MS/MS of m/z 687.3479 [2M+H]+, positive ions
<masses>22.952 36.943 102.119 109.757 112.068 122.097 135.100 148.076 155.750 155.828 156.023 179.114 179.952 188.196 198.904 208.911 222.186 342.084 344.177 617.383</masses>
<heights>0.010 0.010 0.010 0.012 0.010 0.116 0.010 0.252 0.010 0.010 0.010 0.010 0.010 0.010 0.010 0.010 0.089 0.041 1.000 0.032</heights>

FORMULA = C19H22FN3O2
PRECURSOR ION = C38H45F2N6O4+
FRAGMENTS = 344.177 C19H23FN3O2+, 148.076 C9H10NO+
GROUPS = amide; aniline nitrogen; benzene ring; morpholine; aryl fluoride
SMILES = C(=O)(Nc1cc(F)cc(N2CCOCC2)c1)c1ccc(N(C)C)cc1
INSTRUMENT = Bruker timsTOF Pro 2
COLLISION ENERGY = stepped 20/40/60 eV
CCS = 256.0
